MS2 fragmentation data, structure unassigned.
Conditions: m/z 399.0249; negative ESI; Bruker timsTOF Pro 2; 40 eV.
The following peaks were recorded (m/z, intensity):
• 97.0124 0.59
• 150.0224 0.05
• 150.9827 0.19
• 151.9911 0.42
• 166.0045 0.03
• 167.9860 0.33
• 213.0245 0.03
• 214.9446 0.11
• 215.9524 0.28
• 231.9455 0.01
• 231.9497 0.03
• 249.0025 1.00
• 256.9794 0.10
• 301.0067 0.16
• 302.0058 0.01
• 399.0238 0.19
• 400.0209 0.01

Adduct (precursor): [M-H]-. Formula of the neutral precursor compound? C16H17ClN2O4S2. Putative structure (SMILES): Cc1ccc(C(=O)Nc2ccc(Cl)c(S(=O)(=O)N3CCOCC3)c2)s1.
